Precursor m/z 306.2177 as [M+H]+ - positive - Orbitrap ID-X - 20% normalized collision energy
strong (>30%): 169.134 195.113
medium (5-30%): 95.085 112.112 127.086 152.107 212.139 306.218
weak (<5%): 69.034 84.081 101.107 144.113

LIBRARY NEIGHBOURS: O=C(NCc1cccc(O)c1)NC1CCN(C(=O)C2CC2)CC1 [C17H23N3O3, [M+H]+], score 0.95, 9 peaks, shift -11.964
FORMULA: C17H27N3O2
FRAGMENTS: 195.113 C10H15N2O2+; 169.134 C9H17N2O+; 95.085 C7H11+
DIAGNOSTIC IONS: 84.081 = tetrahydropyridinium (piperidine type)
GROUPS: amide, urea, piperidine
SMILES: O=C(NCC1=CCCCC1)NC1CCN(C(=O)C2CC2)CC1
